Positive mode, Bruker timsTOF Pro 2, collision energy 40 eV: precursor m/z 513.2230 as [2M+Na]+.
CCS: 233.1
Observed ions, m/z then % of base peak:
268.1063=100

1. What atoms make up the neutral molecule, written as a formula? C13H15N3O2
2. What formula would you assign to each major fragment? 268.1063 C13H15N3NaO2+
